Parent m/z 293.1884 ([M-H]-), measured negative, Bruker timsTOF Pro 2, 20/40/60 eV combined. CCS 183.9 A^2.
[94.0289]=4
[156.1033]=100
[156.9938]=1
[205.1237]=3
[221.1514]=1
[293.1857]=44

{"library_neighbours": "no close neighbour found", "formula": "C16H26N2O3", "fragments": "156.1033 C8H14NO2-, 94.0289 C5H4NO-", "smiles": "CCc1noc(CC)c1CNC(=O)C1CCCOC1CC", "name": "N-[(3,5-diethyl-1,2-oxazol-4-yl)methyl]-2-ethyloxane-3-carboxamide"}
